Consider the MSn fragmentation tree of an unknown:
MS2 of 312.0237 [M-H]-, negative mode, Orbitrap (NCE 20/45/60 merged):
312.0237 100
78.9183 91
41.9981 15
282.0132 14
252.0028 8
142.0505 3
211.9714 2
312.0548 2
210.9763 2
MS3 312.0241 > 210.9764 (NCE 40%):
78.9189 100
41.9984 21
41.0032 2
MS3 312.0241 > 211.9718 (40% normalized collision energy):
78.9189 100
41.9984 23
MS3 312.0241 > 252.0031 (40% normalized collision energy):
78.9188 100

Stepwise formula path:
C13H15BrNO3- -(C5H8O2)-> C8H7BrNO-
C13H15BrNO3- -(C2H4O2)-> C11H11BrNO-
1. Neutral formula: C13H16BrNO3
2. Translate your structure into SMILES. Cc1c(Br)cccc1C(=O)NC1(CO)CCOC1
